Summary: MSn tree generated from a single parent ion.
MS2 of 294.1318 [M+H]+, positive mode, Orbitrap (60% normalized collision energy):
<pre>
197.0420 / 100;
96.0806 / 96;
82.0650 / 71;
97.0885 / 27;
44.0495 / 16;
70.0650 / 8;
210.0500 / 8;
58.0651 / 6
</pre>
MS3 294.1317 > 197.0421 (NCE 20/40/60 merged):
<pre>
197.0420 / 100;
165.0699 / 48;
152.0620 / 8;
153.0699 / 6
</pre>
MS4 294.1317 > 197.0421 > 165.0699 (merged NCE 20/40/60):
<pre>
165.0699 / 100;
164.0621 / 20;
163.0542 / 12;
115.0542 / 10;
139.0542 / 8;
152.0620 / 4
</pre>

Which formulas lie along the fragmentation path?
C19H20NS+ -(C6H11N)-> C13H9S+ -(S)-> C13H9+
1. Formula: C19H19NS
2. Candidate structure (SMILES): CN1CCC(=C2c3ccccc3Sc3ccccc32)CC1
3. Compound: pimethixene
